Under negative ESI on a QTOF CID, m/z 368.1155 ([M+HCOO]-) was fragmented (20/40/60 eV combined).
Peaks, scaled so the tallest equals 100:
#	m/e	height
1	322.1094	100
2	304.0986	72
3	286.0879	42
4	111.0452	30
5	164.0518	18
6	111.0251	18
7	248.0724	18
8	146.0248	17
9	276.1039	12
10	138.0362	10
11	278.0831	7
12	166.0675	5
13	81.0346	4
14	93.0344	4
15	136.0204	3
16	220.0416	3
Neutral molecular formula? C16H18FNO5
Suggested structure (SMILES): O=C(NC1CCOc2c(F)cccc21)C1=CC(O)C(O)C(O)C1
